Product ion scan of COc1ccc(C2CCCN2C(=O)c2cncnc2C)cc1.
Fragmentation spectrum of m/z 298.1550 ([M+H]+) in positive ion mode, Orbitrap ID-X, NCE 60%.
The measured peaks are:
'55.018' '12' "C3H3O+", '66.034' '34' "C4H4N+", '70.065' '17' "C4H8N+", '91.054' '33' "C7H7+", '93.044' '38' "C5H5N2+", '94.028' '34' "C5H4NO+", '94.052' '9' "C5H6N2+", '96.044' '19' "C5H6NO+", '105.070' '10' "C8H9+", '107.049' '10' "C7H7O+", '121.039' '100' "C6H5N2O+", '121.065' '20' "C8H9O+", '123.055' '9' "C6H7N2O+", '131.049' '9' "C9H7O+", '133.088' '15' "C9H11N+", '144.057' '12' "C10H8O+", '146.072' '22' "C10H10O+", '161.083' '21' "C10H11NO+", '161.096' '18' "C11H13O+", '176.107' '80' "C11H14NO+"
